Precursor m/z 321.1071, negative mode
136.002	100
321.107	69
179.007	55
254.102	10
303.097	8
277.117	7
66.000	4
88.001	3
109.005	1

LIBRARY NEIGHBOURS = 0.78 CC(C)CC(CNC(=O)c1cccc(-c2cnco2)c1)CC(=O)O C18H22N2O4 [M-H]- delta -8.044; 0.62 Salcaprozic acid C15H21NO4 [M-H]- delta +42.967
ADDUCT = [M-H]-
NEUTRAL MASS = 322.1140
CANDIDATE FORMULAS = C13H17F3N2O4 (+1.0 ppm), C11H19F5N2OS (+1.7 ppm), C16H19FN2O2S (-2.3 ppm), C18H20ClFO2 (+2.5 ppm), C10H21F3N2O4S (-9.4 ppm); 58 CHNOPSFCl formulas within 10 ppm
FORMULA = C13H17F3N2O4
FRAGMENTS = 303.097 C13H14F3N2O3-; 277.117 C12H16F3N2O2-; 179.007 C5H2F3N2O2-; 136.002 C4HF3NO-
NAME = (3S)-5-methyl-3-({[5-(trifluoromethyl)-1,3-oxazol-4-yl]formamido}methyl)hexanoic acid
SMILES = CC(C)CC(CNC(=O)c1ncoc1C(F)(F)F)CC(=O)O
INSTRUMENT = Bruker timsTOF Pro 2
COLLISION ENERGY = 20 eV
CCS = 172.8
